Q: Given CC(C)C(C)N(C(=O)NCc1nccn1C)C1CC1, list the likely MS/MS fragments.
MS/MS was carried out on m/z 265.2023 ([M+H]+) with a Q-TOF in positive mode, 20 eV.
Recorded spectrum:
big peaks: 138.067 [C6H8N3O+] | mid-size peaks: 95.061 [C5H7N2+], 128.144 [C8H18N+] | small peaks: 265.202 [C14H25N4O+]
Ion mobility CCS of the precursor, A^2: 166.0
